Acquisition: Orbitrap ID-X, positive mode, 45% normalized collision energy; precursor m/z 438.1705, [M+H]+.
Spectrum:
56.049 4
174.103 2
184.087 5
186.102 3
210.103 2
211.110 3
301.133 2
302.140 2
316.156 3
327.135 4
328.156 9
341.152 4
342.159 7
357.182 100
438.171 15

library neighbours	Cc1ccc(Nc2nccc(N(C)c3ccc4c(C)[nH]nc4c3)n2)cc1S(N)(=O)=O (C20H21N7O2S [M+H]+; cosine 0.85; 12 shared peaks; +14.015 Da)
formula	C21H23N7O2S
class	Organic nitrogen compounds > Organonitrogen compounds > Amines
smiles	Cc1ccc(Nc2nccc(N(C)c3ccc4c(C)n(C)nc4c3)n2)cc1S(N)(=O)=O
name	Pazopanib
